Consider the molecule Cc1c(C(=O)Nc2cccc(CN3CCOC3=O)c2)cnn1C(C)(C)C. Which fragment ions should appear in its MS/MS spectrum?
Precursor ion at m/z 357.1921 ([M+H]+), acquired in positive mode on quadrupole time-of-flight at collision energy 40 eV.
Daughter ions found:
83.061:2 C4H7N2+,
106.066:3 C7H8N+,
109.041:11 C5H5N2O+,
132.045:100 C8H6NO+,
193.098:2 C10H13N2O2+,
214.098:30 C12H12N3O+,
283.120:3 C15H15N4O2+
Collision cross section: 179.0
